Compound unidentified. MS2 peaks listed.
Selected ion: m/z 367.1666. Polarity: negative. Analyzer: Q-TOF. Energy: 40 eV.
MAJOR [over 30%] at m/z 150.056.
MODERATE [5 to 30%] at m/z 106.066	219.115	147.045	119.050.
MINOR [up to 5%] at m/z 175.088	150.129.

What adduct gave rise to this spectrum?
[M-H]-
Proposed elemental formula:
C21H24N2O4
Connectivity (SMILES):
Cc1c(NC(=O)CCc2ccccc2O)cccc1C(=O)N1CCOCC1
